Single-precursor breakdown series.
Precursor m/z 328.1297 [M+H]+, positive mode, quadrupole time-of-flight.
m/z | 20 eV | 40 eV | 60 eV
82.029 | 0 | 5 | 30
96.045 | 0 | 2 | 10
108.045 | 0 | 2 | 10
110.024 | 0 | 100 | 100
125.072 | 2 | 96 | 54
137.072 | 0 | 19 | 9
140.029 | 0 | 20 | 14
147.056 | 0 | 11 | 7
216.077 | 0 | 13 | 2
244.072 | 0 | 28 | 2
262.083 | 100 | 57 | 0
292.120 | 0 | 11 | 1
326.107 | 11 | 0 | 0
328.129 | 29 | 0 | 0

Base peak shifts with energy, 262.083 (C12H12N3O4+) first, then 110.024 (C5H4NO2+) at the top of the ramp.
Q: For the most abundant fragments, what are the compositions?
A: 262.083 C12H12N3O4+; 244.072 C12H10N3O3+; 216.077 C11H10N3O2+; 147.056 C8H7N2O+; 137.072 C7H9N2O+; 125.072 C6H9N2O+; 110.024 C5H4NO2+; 82.029 C4H4NO+
Q: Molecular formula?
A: C17H17N3O4
Q: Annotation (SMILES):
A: Cc1ccc(O)c(NC(=O)CN2C(=O)C3C4C=CC(C4)C3C2=O)n1
Q: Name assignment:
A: 2-{3,5-dioxo-4-azatricyclo[5.2.1.0,2,6]dec-8-en-4-yl}-N-(3-hydroxy-6-methylpyridin-2-yl)acetamide
